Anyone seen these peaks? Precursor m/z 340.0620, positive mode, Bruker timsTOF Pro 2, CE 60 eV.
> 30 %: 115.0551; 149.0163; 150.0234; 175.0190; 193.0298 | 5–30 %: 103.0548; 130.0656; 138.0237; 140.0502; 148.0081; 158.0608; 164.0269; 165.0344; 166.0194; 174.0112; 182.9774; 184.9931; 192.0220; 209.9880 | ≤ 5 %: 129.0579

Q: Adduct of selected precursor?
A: [M+H]+
Q: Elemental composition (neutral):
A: C15H15Cl2N3O2
Q: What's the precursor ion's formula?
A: C15H16Cl2N3O2+
Q: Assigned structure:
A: Cc1noc(C)c1NC(=O)N1CCc2c(ccc(Cl)c2Cl)C1
Q: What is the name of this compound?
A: 5,6-dichloro-N-(3,5-dimethyl-1,2-oxazol-4-yl)-1,2,3,4-tetrahydroisoquinoline-2-carboxamide
